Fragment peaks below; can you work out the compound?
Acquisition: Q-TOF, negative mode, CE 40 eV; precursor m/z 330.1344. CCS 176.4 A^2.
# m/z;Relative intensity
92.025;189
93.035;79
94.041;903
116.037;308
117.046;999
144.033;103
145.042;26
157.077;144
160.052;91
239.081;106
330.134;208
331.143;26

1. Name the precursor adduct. [M-H]-
2. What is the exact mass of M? 331.1433
3. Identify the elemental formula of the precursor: C19H16N5O-
4. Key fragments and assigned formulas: 239.081 C12H9N5O-; 160.052 C8H6N3O-; 157.077 C10H9N2-; 117.046 C7H5N2-; 116.037 C7H4N2-; 94.041 C4H4N3-; 92.025 C4H2N3-
5. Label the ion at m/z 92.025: C4H2N3-
6. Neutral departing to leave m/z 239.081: C7H7
7. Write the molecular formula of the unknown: C19H17N5O
8. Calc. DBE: 14
9. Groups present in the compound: amide; benzene ring; imidazole; pyrazole
10. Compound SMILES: O=C(NCc1nccn1Cc1ccccc1)c1cccc2cn[nH]c12
